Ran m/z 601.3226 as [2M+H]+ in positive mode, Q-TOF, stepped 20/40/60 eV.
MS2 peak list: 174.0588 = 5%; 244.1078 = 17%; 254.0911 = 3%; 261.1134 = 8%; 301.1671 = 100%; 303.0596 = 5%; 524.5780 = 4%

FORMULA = C16H20N4O2
SMILES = C(CNC(=O)NC1CC1)c1ccc(-c2nc(CC)no2)cc1
